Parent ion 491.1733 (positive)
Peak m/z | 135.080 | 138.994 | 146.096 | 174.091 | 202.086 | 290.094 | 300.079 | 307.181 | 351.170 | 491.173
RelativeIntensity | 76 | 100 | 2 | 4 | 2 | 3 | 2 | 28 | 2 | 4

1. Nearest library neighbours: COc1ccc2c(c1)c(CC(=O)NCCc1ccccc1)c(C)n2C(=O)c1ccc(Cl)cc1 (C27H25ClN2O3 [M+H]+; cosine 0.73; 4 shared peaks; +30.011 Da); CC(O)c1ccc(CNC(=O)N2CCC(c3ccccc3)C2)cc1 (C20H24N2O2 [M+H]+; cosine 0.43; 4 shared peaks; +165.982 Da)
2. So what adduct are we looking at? [M+H]+
3. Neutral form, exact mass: 490.1659
4. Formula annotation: C28H27ClN2O4
5. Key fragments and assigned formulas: 307.181 C20H23N2O+, 138.994 C7H4ClO+, 135.080 C9H11O+
6. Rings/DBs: 16
7. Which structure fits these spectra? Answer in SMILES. CCc1ccc(N2C(=O)CC(N(CCc3ccc(OC)cc3)C(=O)c3ccc(Cl)cc3)C2=O)cc1
8. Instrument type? Orbitrap ID-X
9. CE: NCE 20%
